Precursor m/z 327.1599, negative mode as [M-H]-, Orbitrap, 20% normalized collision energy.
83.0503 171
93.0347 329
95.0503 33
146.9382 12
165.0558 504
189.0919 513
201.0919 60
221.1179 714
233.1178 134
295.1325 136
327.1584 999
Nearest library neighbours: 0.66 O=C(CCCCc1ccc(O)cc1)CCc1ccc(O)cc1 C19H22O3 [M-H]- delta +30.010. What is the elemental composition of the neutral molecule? C20H24O4. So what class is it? Phenylpropanoids and polyketides > Diarylheptanoids > Linear diarylheptanoids. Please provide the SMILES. COC(CCc1ccc(O)cc1)CC(=O)CCc1ccc(O)cc1.
